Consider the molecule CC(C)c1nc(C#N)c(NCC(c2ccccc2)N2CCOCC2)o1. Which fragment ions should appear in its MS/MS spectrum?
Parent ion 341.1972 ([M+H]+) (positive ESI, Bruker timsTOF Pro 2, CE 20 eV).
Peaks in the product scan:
88.0764 <40>[C4H10NO+]  130.0662 <5>[C9H8N+]  135.0562 <3>[C7H7N2O+]  142.0659 <8>[C10H8N+]  157.0770 <12>[C10H9N2+]  185.0718 <67>  190.1239 <5>[C12H16NO+]  227.1189 <3>[C14H15N2O+]  233.1294 <9>  254.1295 <49>[C15H16N3O+]  341.1979 <100>[C19H25N4O2+]
